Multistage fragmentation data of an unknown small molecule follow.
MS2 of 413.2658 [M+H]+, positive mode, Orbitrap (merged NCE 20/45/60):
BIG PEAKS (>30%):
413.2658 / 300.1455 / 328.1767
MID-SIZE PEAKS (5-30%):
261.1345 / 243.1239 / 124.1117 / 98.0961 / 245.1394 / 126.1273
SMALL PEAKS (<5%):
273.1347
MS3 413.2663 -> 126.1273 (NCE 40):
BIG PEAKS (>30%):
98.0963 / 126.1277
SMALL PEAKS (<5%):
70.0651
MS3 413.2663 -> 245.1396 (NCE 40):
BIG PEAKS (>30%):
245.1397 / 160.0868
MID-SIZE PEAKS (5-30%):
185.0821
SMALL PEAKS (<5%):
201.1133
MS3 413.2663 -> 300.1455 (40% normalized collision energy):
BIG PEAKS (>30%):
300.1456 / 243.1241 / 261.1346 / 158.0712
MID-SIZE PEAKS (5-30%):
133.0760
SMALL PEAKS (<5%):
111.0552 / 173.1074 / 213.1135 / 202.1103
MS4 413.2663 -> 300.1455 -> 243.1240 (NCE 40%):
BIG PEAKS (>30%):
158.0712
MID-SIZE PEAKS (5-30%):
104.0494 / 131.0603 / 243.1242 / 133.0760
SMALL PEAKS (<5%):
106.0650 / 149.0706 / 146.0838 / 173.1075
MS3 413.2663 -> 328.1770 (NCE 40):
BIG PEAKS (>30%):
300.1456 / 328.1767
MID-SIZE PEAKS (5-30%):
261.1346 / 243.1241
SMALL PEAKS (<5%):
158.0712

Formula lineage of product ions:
C22H33N6O2+ -(C14H17N5O2)-> C8H16N+
C22H33N6O2+ -(C9H16N2O)-> C13H17N4O+
C22H33N6O2+ -(C7H15N)-> C15H18N5O2+ -(C2H3NO)-> C13H15N4O+
C22H33N6O2+ -(C5H11N)-> C17H22N5O2+
Question: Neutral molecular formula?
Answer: C22H32N6O2
Question: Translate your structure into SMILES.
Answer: Cc1cc(C)c2c(N3CCOCC3)nc(C(=O)NCCCN3CCCCC3)nc2n1
